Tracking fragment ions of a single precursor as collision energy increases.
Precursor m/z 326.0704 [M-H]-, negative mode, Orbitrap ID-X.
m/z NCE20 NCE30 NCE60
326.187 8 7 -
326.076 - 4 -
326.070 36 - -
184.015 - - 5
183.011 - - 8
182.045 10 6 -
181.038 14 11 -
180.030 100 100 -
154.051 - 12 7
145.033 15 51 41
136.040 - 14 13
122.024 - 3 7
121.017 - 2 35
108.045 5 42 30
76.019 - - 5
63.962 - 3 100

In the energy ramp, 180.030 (C8H6NO4-) starts as the base peak and 63.962 (O2S-) ends as it.
FORMULA	C14H17NO6S
SMILES	COc1cc(C(=O)O)cc(NS(=O)(=O)C2=CCCCC2)c1O
